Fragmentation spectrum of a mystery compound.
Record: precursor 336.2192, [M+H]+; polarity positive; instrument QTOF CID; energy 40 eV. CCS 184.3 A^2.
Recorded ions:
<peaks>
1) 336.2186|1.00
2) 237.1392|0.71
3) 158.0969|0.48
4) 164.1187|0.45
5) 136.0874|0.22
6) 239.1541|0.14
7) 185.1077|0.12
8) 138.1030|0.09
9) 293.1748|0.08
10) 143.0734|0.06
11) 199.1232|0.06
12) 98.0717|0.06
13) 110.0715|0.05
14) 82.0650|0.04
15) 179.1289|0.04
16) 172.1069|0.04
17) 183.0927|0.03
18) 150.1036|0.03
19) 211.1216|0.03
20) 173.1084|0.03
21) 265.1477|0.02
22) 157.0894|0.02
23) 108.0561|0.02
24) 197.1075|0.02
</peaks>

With [M+H]+ as the ion type, we get M = 336.2192 - 1.0073 = 335.2119.
The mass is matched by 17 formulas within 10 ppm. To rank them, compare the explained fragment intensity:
C20H25N5 +2.8 ppm, 98%
C17H26FN5O -0.6 ppm, 64%
C17H29N5S -7.3 ppm, 63%
C19H29NO4 +6.8 ppm, 56%
C19H30ClN3 -2.7 ppm, 55%
Note: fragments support C20H25N5 best. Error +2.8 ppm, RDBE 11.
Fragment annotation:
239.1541 C16H19N2+, loss of C4H7N3
237.1392 C16H17N2+, loss of C4H9N3
185.1077 C12H13N2+, loss of C8H13N3
164.1187 C9H14N3+, loss of C11H12N2
158.0969 C11H12N+, loss of C9H14N4
138.1030 C7H12N3+, loss of C13H14N2
136.0874 C7H10N3+, loss of C13H16N2
Here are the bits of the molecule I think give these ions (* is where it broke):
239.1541 *C1CCN(c2c(C)c(C)nc3ccccc23)CC1
237.1392 *C1CCN(c2c(C)c(C)nc3ccccc23)CC1
164.1187 *CCC(CC*)c1nncn1CC
158.0969 *c1c(C)c(C)nc2ccccc12
The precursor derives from 4-[4-(4-ethyl-4H-1,2,4-triazol-3-yl)piperidin-1-yl]-2,3-dimethylquinoline (C20H25N5), SMILES CCn1cnnc1C1CCN(c2c(C)c(C)nc3ccccc23)CC1.
